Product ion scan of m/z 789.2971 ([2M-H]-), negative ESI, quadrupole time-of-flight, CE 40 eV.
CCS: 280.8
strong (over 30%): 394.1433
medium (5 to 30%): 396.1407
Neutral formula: C21H22ClN5O.
